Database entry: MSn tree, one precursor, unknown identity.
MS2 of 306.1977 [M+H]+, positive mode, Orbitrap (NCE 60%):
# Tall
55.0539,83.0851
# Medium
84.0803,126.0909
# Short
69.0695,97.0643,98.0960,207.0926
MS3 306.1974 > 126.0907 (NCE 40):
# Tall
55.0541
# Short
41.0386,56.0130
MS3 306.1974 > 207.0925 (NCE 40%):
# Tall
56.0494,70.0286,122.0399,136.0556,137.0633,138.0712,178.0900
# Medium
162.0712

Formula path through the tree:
C17H25FN3O+ -(C10H13FN2)-> C7H12NO+
C17H25FN3O+ -(C6H13N)-> C11H12FN2O+
- Empirical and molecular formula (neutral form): C17H24FN3O
- SMILES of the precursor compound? CC1CCN(C(=O)N2CCN(c3ccc(F)cc3)CC2)CC1
